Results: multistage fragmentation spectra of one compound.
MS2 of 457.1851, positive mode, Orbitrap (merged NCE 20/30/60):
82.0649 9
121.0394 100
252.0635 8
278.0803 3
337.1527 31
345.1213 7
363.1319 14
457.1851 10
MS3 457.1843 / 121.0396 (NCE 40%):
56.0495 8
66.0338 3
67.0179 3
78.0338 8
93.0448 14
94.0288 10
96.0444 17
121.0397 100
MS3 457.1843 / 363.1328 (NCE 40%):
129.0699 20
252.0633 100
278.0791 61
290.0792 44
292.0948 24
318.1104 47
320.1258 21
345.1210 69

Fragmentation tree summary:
C24H24F3N4O2+, minus C18H19F3N2O gives C6H5N2O+
C24H24F3N4O2+, minus C5H6N2 gives C19H18F3N2O2+
Question: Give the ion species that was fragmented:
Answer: [M+H]+
Question: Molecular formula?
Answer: C24H23F3N4O2
Question: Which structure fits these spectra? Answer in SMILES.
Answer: O=C(Nc1cccnc1)N1CCC(Cc2cccc(Oc3ccc(C(F)(F)F)cn3)c2)CC1
Question: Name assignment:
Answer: 1-Piperidinecarboxamide, N-3-pyridinyl-4-[3-[5-(trifluoromethyl)-2-pyridinyl]oxy]phenyl]methyl]-
